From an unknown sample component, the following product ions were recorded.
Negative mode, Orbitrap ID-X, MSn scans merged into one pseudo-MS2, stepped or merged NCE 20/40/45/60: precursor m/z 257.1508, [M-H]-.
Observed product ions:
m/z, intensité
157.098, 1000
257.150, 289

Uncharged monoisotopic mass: 258.1580
Parent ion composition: C12H21N2O4-
Q: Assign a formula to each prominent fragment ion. 157.098 C7H13N2O2-
Formula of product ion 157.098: C7H13N2O2-
Which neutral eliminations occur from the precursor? C5H8O2 (a Boc group, as isobutene + CO2) to 157.098
Composition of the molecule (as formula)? C12H22N2O4
Total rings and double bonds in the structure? 3
Substructure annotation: carboxylic acid; primary amine; carbamate; piperidine
Proposed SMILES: CC(C)(C)OC(=O)N1CCC(C(N)C(=O)O)CC1
